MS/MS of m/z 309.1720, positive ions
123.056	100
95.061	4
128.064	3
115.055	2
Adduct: [M+H]+
Neutral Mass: 308.1637
Formula: C18H20N4O
Smiles: Cc1[nH]nc(C(=O)N2CCCC2C(C#N)c2ccccc2)c1C
Instrument: Bruker timsTOF Pro 2
Collision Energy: 60 eV
Ccs: 177.7
